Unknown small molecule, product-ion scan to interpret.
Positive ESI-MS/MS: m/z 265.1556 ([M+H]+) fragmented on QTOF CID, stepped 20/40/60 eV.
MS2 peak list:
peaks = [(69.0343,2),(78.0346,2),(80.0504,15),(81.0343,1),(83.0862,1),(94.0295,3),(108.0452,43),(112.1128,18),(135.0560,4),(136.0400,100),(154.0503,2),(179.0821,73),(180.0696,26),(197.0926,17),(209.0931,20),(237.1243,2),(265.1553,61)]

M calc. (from [M+H]+): 265.1556 - 1.0073 = 264.1483 Da
Searched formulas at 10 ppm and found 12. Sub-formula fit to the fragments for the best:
C7H20N8OS +0.9 ppm, 48%
C14H20N2O3 +3.5 ppm, 92%
C9H21ClN6O +6.8 ppm, 71%
C8H21N6O2P +7.4 ppm, 46%
Most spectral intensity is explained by C14H20N2O3; it sits at +3.5 ppm with RDBE 6.
How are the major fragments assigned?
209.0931 C10H13N2O3+, loss of C4H8
179.0821 C9H11N2O2+, loss of C5H10O
136.0400 C7H6NO2+, loss of C7H15NO
112.1128 C7H14N+, loss of C7H7NO3
108.0452 C6H6NO+, loss of C8H15NO2
Annotation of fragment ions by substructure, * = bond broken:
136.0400 *C(=O)c1ncoc1C1CC1
108.0452 *c1ncoc1C1CC1
The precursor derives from 4-(5-cyclopropyl-1,3-oxazole-4-carbonyl)-2-(propan-2-yl)morpholine (C14H20N2O3), SMILES CC(C)C1CN(C(=O)c2ncoc2C2CC2)CCO1.
